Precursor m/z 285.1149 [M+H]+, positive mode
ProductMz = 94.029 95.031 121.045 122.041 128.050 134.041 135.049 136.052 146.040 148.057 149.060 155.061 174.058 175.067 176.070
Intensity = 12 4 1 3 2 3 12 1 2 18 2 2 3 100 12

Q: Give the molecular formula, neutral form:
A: C15H13FN4O
Q: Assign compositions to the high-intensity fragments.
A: 175.067 C10H8FN2+; 94.029 C5H4NO+
Q: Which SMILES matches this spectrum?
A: n1c(CNC(=O)c2ccc[nH]2)ccn1-c1ccc(F)cc1
Q: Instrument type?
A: Bruker timsTOF Pro 2
Q: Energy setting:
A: 40 eV
Q: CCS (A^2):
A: 164.9
